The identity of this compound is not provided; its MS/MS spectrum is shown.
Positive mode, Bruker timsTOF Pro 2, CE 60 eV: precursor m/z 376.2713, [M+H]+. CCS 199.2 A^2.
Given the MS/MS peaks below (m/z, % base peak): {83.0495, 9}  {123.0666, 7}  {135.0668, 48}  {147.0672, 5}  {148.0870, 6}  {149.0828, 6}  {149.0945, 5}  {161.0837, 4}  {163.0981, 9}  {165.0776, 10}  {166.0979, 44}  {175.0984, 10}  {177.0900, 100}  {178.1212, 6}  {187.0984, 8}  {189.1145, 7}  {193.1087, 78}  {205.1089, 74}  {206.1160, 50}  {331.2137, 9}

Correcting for [M+H]+, the parent compound comes out at 376.2713 - 1.0073 = 375.2640 Da.
Exam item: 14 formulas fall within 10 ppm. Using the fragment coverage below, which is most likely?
C20H33N5O2 +1.6 ppm, 100%
C15H34ClN9 +3.9 ppm, 78%
C18H32F3N5 +8.1 ppm, 79%
In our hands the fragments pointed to C20H33N5O2: +1.6 ppm, RDBE 7.
Observed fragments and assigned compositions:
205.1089 C10H13N4O+, loss of C10H21NO
193.1087 C9H13N4O+, loss of C11H21NO
175.0984 C9H11N4+, loss of C11H23NO2
166.0979 C8H12N3O+, loss of C12H22N2O
165.0776 C7H9N4O+, loss of C13H25NO
135.0668 C6H7N4+, loss of C14H27NO2
83.0495 C5H7O+, loss of C15H27N5O
Here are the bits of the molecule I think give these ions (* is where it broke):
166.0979 *c1cc(N2CC(O)CC2*)ncn1
83.0495 *C1=CCOCC1
All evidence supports C20H33N5O2 with the connectivity CN(C)CC1CC(O)CN1c1cc(NCC(C)(C)C2=CCOCC2)ncn1.
WARNING: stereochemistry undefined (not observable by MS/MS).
